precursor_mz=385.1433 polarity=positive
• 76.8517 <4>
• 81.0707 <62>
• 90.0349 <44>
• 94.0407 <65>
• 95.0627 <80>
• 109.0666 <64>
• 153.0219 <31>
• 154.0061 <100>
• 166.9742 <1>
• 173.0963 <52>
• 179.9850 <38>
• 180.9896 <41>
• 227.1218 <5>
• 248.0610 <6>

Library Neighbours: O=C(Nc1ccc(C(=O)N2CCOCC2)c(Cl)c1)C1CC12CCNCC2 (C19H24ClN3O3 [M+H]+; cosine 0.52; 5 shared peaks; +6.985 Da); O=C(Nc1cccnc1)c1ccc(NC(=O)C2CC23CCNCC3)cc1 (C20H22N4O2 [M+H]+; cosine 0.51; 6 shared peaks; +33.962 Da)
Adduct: [M+H]+
Formula: C20H21ClN4O2
Smiles: O=C(Nc1cccnc1)c1ccc(NC(=O)C2CC23CCNCC3)cc1Cl
Name: N-{3-chloro-4-[(pyridin-3-yl)carbamoyl]phenyl}-6-azaspiro[2.5]octane-1-carboxamide
Instrument: Bruker timsTOF Pro 2
Collision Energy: 60 eV
Ccs: 185.2
